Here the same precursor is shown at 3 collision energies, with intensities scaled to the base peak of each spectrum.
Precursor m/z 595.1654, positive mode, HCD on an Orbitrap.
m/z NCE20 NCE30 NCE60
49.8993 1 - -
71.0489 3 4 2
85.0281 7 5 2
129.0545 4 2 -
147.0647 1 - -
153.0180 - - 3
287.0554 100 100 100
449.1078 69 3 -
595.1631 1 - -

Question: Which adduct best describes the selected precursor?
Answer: [M+H]+
Question: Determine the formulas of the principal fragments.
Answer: 449.1078 C21H21O11+, 287.0554 C15H11O6+
Question: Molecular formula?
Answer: C27H30O15
Question: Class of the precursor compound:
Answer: Flavonoid glycosides
Question: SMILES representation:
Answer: CC1OC(OCC2OC(Oc3cc(O)c4c(=O)cc(-c5ccc(O)c(O)c5)oc4c3)C(O)C(O)C2O)C(O)C(O)C1O
Question: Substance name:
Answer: Luteolin 7-rutinoside
